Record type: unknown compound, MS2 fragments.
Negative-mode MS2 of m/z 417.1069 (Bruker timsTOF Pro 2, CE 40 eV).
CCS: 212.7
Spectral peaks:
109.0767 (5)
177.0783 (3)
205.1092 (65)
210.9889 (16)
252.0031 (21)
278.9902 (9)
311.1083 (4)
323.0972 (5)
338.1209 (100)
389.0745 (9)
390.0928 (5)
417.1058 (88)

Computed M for [M-H]-: 417.1069 + 1.0073 = 418.1142
The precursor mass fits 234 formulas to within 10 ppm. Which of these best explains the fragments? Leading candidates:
C12H19F4N6O4P +0.1 ppm, 89%
C17H22ClF2N4O2P +1.1 ppm, 98%
C10H24FN8O3PS2 +1.8 ppm, 100%
C19H22N4O3S2 +2.0 ppm, 100%
Fragment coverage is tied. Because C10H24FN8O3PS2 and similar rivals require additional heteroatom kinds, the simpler C19H22N4O3S2 is chosen (+2.0 ppm; RDBE 11).
Identify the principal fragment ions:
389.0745 C17H17N4O3S2-, loss of ethylene (C2H4)
338.1209 C18H18N4OS-, loss of CH3O2S
323.0972 C17H15N4OS-, loss of C2H6O2S
278.9902 C11H7N2O3S2-, loss of C8H14N2
252.0031 C10H8N2O2S2-, loss of C9H13N2O
109.0767 C6H9N2-, loss of C13H12N2O3S2
Final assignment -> 1-ethyl-N-[4-(4-methanesulfonylphenyl)-1,3-thiazol-2-yl]-3-(propan-2-yl)-1H-pyrazole-5-carboxamide, C19H22N4O3S2, CCn1nc(C(C)C)cc1C(=O)Nc1nc(-c2ccc(S(C)(=O)=O)cc2)cs1
